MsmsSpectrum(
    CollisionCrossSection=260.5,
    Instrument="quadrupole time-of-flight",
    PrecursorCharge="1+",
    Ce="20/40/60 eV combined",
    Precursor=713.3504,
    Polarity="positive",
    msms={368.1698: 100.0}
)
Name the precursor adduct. [2M+Na]+
Formula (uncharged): C17H23N5O3
MS2 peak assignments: 368.1698 C17H23N5NaO3+
